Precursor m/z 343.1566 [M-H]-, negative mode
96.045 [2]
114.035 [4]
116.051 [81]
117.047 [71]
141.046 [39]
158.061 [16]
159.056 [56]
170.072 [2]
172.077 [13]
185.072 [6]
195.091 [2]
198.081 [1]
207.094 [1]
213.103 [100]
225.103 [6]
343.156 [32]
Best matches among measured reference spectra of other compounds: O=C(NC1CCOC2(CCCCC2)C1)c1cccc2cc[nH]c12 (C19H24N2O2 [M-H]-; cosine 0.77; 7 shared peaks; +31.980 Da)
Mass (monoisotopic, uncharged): 344.1637
Possible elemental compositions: C21H20N4O (+0.5 ppm), C12H29ClN4O3S (-2.9 ppm), C10H23ClF2N8O (-3.7 ppm), C15H22F2N4O3 (-6.2 ppm); 53 CHNOPSFCl formulas within 10 ppm
Which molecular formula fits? C21H20N4O
Identify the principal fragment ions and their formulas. 213.103 C13H13N2O-; 159.056 C9H7N2O-; 141.046 C9H5N2-; 117.047 C7H5N2-; 116.051 C8H6N-
Resolved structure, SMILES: N#Cc1ccc(N2CCC(NC(=O)c3cccc4cc[nH]c34)CC2)cc1
Instrument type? Bruker timsTOF Pro 2
CE: 40 eV
CCS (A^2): 189.8
